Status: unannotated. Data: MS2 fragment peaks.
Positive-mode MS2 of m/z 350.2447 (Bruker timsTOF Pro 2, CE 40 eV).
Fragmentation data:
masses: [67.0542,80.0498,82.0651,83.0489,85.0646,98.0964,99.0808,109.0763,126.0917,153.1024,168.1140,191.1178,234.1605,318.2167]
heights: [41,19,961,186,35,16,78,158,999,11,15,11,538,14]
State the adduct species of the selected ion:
[M+NH4]+
What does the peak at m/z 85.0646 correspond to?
C5H9O+
Predicted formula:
C19H28N2O3
Q: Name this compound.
N-(3-ethoxy-2,2-dimethylcyclobutyl)-2-(N-methylpropanamido)benzamide
Deduced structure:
CCOC1CC(NC(=O)c2ccccc2N(C)C(=O)CC)C1(C)C
